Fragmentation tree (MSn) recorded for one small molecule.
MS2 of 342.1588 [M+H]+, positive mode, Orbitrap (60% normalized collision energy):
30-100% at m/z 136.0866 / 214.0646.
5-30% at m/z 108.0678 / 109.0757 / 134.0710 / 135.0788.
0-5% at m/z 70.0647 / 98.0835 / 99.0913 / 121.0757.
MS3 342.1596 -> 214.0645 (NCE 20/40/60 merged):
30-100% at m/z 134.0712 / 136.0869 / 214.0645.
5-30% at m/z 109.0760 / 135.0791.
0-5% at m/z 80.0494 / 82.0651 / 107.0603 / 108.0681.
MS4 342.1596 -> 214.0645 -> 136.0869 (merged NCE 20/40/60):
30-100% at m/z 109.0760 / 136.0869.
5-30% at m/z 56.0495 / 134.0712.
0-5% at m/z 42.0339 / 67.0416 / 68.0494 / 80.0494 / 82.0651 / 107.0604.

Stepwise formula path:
C14H24N5O3S+ -(C6H12N2O)-> C8H12N3O2S+ -(CH2O2S)-> C7H10N3+
{"formula": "C14H23N5O3S", "smiles": "CN1CCN(C(=O)C2c3cnn(C)c3CCN2S(C)(=O)=O)CC1"}
